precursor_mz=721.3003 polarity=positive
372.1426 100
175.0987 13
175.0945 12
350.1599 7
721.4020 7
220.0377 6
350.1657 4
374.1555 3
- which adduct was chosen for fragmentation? [2M+Na]+
- Suggest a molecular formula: C19H19N5O2
- Write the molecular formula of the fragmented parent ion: C38H38N10NaO4+
- Give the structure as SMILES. CCc1nnc2n1CCN(C(=O)c1ccc(-c3ccccc3)[nH]c1=O)C2
- Instrument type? Bruker timsTOF Pro 2
- CE: 20/40/60 eV combined
- CCS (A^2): 262.9
